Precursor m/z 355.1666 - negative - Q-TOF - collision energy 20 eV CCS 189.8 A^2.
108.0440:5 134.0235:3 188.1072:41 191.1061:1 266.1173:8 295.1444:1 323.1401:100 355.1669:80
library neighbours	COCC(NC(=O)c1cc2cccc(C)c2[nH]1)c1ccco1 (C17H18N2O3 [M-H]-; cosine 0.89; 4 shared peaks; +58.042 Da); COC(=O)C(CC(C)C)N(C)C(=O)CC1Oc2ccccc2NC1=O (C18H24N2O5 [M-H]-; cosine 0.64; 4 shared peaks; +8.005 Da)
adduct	[M-H]-
neutral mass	356.1736
candidate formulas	C20H24N2O4 (+0.8 ppm), C10H22F2N8O4 (+1.9 ppm), C16H28F3O3P (+3.0 ppm), C19H27F2O2P (+6.2 ppm), C15H22F2N6O2 (-9.4 ppm); 58 CHNOPSFCl formulas within 10 ppm
formula	C20H24N2O4
fragments	323.1401 C19H19N2O3-, 266.1173 C17H16NO2-, 188.1072 C12H14NO-, 108.0440 C6H6NO-
neutral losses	CH4O (methanol) to 323.1401
name	N-{[4-(2-methoxyphenyl)oxan-4-yl]methyl}-1-methyl-2-oxo-1,2-dihydropyridine-4-carboxamide
smiles	COc1ccccc1C1(CNC(=O)c2ccn(C)c(=O)c2)CCOCC1
